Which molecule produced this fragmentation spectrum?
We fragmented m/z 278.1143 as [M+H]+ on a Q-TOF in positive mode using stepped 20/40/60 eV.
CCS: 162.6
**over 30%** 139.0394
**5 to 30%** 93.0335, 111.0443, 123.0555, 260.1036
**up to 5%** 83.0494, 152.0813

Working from [M+H]+: M = 278.1143 - 1.0073 = 277.1070 Da.
Candidates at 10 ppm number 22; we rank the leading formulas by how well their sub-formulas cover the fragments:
C10H16FN3O5 -1.4 ppm, 100%
C13H15N3O4 +2.8 ppm, 100%
C11H20NO5P -3.2 ppm, 100%
Tie-break: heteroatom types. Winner C13H15N3O4 (+2.8 ppm, RDBE 8); runner-up C10H16FN3O5 needs more element kinds.
So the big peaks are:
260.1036 C13H14N3O3+, loss of water (H2O)
139.0394 C7H7O3+, loss of C6H9N3O
123.0555 C6H7N2O+, loss of C7H9NO3
111.0443 C6H7O2+, loss of C7H9N3O2
93.0335 C6H5O+, loss of C7H11N3O3
83.0494 C5H7O+, loss of C8H9N3O3
Substructure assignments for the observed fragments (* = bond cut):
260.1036 *C(=O)c1oc(CNC(=O)c2cc(CC)[nH]n2)cc1C
139.0394 *Cc1cc(C)c(C(=O)O)o1
123.0555 *C(=O)c1cc(CC)[nH]n1
111.0443 *C(=O)c1oc(*)cc1C
Solution: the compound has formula C13H15N3O4 and SMILES OC(=O)c1oc(CNC(=O)c2cc(CC)[nH]n2)cc1C.
